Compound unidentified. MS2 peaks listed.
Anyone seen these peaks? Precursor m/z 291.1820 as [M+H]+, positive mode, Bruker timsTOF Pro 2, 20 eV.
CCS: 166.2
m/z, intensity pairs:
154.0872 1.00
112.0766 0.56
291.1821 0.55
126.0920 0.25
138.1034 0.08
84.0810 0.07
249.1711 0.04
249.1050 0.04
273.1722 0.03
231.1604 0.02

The [M+H]+ assignment implies a neutral mass of 291.1820 - 1.0073 = 290.1747 Da.
There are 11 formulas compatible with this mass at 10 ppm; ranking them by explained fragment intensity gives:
C15H22N4O2 +1.5 ppm, 98%
C12H23FN4O3 -2.4 ppm, 98%
C13H27N2O3P -4.2 ppm, 98%
Rather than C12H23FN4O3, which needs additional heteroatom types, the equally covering C15H22N4O2 is selected (+1.5 ppm, RDBE 7).
So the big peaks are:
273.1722 C15H21N4O+, loss of water (H2O)
249.1711 C13H21N4O+, loss of ketene (C2H2O)
154.0872 C8H12NO2+, loss of C7H11N3
138.1034 C7H12N3+, loss of C8H11NO2
126.0920 C7H12NO+, loss of C8H11N3O
112.0766 C6H10NO+, loss of C9H13N3O
84.0810 C5H10N+, loss of C10H13N3O2; tetrahydropyridinium (piperidine type)
Give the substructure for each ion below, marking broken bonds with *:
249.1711 *N1CCCC(C(=O)Nc2nccnc2C(C)C)C1
154.0872 *C(=O)C1CCCN(C(C)=O)C1
138.1034 *Nc1nccnc1C(C)C
126.0920 *C1CCCN(C(C)=O)C1
The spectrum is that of 1-acetyl-N-[3-(propan-2-yl)pyrazin-2-yl]piperidine-3-carboxamide, C15H22N4O2, SMILES CC(=O)N1CCCC(C(=O)Nc2nccnc2C(C)C)C1.
